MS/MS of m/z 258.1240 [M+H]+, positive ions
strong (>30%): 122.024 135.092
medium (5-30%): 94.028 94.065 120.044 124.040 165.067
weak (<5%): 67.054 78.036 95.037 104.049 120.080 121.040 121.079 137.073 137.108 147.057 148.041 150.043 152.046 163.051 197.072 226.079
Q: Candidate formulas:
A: C14H15N3O2 (+1.2 ppm), C9H18F3N3S (-2.4 ppm), C11H19ClF3N (+3.5 ppm); 17 CHNOPSFCl formulas within 10 ppm
Q: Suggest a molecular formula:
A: C14H15N3O2
Q: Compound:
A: 5-{1-methyl-1H,2H,3H,4H-pyrrolo[1,2-a]pyrazine-2-carbonyl}pyridin-2-ol
Q: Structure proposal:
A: c1nc(O)ccc1C(=O)N1CCn2cccc2C1C
Q: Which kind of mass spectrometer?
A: Bruker timsTOF Pro 2
Q: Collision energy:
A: 40 eV
Q: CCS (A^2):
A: 165.6
